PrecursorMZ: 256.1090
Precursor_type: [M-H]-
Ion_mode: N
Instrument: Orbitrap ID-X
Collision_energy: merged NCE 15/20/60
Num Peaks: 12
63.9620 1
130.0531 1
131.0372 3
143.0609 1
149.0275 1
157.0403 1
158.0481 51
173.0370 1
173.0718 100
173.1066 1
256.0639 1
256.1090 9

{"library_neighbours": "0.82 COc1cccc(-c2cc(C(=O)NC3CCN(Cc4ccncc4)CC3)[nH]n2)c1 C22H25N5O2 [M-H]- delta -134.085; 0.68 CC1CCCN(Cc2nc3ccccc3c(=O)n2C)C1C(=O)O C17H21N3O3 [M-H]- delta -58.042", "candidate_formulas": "C14H15N3O2 (-0.6 ppm), C6H17ClFN7O (-1.7 ppm), C11H19ClF3N (+1.8 ppm), C9H16ClN7 (+2.7 ppm), C8H21Cl2N5 (-4.4 ppm); 8 CHNOPSFCl formulas within 5 ppm", "formula": "C14H15N3O2", "fragments": "173.0718 C10H9N2O-; 158.0481 C9H6N2O-", "smiles": "Cn1c(=O)ccc2ccc(NC(=O)NC3CC3)cc21"}
